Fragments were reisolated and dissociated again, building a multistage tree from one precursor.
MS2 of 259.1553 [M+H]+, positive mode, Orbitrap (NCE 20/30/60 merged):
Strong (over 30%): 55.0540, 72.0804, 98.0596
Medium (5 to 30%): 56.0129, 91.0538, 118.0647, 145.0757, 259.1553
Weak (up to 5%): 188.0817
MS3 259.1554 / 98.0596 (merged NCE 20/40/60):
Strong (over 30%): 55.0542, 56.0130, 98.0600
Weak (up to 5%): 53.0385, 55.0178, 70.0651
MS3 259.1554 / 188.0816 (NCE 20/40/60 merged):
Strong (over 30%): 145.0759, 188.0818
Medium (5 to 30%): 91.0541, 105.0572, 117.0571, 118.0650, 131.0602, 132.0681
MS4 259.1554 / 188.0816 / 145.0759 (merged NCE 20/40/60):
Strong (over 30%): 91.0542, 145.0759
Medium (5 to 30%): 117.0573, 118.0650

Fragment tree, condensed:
C14H19N4O+, minus C9H11N3 gives C5H8NO+
C14H19N4O+, minus C4H9N gives C10H10N3O+, minus CHNO gives C9H9N2+
{"formula": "C14H18N4O", "smiles": "O=C(NCCc1ccc2cn[nH]c2c1)N1CCCC1"}
